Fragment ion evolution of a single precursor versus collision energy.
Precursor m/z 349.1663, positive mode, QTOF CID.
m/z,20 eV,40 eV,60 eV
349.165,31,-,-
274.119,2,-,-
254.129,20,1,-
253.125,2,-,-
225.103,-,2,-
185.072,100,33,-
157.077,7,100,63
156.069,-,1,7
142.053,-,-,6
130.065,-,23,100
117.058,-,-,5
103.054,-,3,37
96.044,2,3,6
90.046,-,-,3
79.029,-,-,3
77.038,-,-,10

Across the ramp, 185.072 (C11H9N2O+) is the base peak at the low end and 130.065 (C9H8N+) at the high end.
How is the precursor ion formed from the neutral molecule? [M+H]+
Assign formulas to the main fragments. 254.129 C15H16N3O+; 185.072 C11H9N2O+; 157.077 C10H9N2+; 130.065 C9H8N+; 103.054 C8H7+
Write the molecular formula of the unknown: C20H20N4O2
Proposed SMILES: c1cncc(OC2CCN(Cc3ccc(Oc4cnccn4)cc3)C2)c1
